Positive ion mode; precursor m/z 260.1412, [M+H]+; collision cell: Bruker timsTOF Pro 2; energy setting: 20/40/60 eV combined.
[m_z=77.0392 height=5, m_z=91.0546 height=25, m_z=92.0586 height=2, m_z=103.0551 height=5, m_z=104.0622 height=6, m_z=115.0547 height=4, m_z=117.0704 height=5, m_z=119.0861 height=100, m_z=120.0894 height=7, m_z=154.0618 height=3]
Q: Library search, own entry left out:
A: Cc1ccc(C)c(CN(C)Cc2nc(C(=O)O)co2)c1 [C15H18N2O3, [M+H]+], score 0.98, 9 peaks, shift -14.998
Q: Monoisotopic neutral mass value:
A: 259.1321
Q: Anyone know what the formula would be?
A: C14H17N3O2
Q: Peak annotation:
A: 119.0861 C9H11+, 104.0622 C8H8+, 103.0551 C8H7+, 91.0546 C7H7+, 77.0392 C6H5+
Q: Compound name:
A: N-[(2,6-dimethylphenyl)methyl]-N,3-dimethyl-1,2,4-oxadiazole-5-carboxamide
Q: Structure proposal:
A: n1c(C)noc1C(=O)N(C)Cc1c(C)cccc1C
